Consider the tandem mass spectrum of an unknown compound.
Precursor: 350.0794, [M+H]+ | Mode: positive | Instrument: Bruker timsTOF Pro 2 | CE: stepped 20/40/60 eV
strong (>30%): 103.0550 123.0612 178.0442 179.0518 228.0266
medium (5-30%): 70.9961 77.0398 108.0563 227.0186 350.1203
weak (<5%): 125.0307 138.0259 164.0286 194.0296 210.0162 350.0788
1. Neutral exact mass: 349.0719
2. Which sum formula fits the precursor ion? C16H17FN3OS2+
3. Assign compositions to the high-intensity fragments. 228.0266 C8H10N3OS2+, 227.0186 C8H9N3OS2+, 123.0612 C8H8F+
4. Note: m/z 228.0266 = C8H10N3OS2+
5. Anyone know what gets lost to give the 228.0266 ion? C8H7F
6. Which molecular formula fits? C16H16FN3OS2
7. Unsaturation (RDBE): 10
8. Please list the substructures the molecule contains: benzene ring; pyrazole; thiazole; aryl fluoride
9. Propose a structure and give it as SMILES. C(c1csc(-c2cnn(C)c2)n1)S(=O)C(C)c1ccccc1F
